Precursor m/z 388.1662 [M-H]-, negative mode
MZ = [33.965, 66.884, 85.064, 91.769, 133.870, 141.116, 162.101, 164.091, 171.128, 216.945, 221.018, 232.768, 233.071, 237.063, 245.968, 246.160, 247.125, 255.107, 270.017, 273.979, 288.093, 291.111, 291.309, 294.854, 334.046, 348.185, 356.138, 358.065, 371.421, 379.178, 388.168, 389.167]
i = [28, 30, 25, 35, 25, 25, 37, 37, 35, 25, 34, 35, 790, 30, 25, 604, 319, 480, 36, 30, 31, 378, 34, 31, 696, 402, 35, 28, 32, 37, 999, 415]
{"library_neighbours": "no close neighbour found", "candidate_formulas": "C16H33Cl2NO5 (-0.3 ppm), C23H23N3O3 (-1.2 ppm), C14H29ClFN3O6 (+1.5 ppm), C14H19F4N9 (+9.0 ppm); 91 CHNOPSFCl formulas within 10 ppm", "formula": "C23H23N3O3", "smiles": "C=C(C)CNC(=O)C12CCC(=O)N1c1ccccc1C(=O)N2Cc1ccccc1", "instrument": "Bruker timsTOF Pro 2", "collision_energy": "stepped 20/40/60 eV", "ccs": "200.8"}
